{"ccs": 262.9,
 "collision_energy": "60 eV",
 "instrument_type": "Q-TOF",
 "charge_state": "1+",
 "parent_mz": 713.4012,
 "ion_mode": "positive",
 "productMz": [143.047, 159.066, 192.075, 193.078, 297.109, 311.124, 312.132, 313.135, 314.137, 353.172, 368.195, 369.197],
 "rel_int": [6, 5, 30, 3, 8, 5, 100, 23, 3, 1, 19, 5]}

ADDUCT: [2M+Na]+
FORMULA: C19H27N3O3
RDBE: 8
GROUPS: amide, methoxy, benzene ring, pyrazole
SMILES: COc1c(C(=O)NCc2ccc(C)cc2OC(C)(C)C)c(C)nn1C
NAME: N-{[2-(tert-butoxy)-4-methylphenyl]methyl}-5-methoxy-1,3-dimethyl-1H-pyrazole-4-carboxamide
